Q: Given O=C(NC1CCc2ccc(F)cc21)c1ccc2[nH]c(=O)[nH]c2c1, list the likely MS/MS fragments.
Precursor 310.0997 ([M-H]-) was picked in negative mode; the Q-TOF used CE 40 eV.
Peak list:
# m/z (Th)	relative abundance
132.033	100.0
133.041	92.1
158.036	14.0
176.047	14.2
310.100	19.9
